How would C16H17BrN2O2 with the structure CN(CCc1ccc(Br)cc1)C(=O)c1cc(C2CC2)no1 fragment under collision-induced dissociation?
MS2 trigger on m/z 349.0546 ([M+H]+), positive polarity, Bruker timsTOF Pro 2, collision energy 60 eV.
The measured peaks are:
'104.0626' '100' C8H8+
'103.0546' '32' C8H7+
'78.0470' '27' C6H6+
'77.0392' '10' C6H5+
'182.9810' '4' C8H8Br+
CCS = 168.4
